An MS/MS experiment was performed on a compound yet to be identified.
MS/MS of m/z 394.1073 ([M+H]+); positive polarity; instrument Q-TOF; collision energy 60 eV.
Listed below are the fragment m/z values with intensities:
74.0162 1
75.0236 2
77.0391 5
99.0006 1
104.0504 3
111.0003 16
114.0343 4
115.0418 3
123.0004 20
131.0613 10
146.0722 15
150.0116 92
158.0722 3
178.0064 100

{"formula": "C20H16ClN5O2", "rdbe": "15", "groups": "amide; benzene ring; aryl chloride", "smiles": "n1oc(C)c(C(=O)NCc2nncn2-c2ccccc2)c1-c1ccccc1Cl"}
